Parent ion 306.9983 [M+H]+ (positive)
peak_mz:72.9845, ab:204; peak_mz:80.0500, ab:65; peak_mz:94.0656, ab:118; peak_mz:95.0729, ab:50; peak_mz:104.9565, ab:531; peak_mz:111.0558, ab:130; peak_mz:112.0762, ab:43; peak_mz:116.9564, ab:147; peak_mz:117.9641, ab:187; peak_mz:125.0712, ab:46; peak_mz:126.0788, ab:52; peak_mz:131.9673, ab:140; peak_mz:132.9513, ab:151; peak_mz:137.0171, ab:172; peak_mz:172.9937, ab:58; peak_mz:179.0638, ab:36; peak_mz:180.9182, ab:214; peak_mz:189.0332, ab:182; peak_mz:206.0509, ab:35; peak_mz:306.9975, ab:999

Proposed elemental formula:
C10H11ClN2O3S2
Exercise: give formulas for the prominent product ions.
189.0332 C6H9N2O3S+, 180.9182 C4H2ClO2S2+, 117.9641 C4H3ClS+, 116.9564 C4H2ClS+, 111.0558 C5H7N2O+
What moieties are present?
sulfonamide, thiophene, aryl chloride
Structure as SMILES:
CC(C)c1cc(NS(=O)(=O)c2ccc(Cl)s2)no1
MS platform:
Bruker timsTOF Pro 2
Collision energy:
stepped 20/40/60 eV
CCS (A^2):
165.5
